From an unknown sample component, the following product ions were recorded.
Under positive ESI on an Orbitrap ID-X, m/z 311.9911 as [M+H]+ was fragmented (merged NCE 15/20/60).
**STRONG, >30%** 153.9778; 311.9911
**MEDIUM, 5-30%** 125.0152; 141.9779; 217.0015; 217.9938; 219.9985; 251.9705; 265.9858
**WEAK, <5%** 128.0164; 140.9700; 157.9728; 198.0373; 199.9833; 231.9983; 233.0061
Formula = C13H10ClNO2S2
Smiles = O=C(O)CSc1cccnc1Sc1ccc(Cl)cc1
